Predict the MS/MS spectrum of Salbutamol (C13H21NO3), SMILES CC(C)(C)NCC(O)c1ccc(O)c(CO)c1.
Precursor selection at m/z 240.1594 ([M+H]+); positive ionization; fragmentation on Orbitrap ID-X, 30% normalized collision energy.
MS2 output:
            mz  Abundance [%]
      166.0865              9
      148.0757            100
      121.0649              2
       57.0698              6
